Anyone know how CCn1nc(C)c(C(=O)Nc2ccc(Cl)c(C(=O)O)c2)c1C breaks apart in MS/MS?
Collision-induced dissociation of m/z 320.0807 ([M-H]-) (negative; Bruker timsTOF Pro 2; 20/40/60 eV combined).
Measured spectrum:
90.034 | 51 C6H4N-; 161.061 | 42; 190.099 | 144; 190.111 | 21; 212.083 | 26 C12H10N3O-;
240.115 | 798 C14H14N3O-; 276.091 | 1000 C14H15ClN3O-; 320.081 | 251 C15H15ClN3O3-
